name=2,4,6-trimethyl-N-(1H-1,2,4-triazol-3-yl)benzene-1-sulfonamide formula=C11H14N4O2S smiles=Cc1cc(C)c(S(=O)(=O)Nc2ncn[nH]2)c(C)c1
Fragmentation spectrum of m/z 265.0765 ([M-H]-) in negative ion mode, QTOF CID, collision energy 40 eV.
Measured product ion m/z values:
peaks:
  - [63.9619, 4.8, "O2S-"]
  - [82.0275, 50.7]
  - [119.0861, 100.0, "C9H11-"]
  - [135.0813, 6.4]
  - [145.9907, 2.0, "C2H2N4O2S-"]
  - [183.0480, 38.0, "C9H11O2S-"]
Ion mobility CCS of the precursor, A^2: 166.7
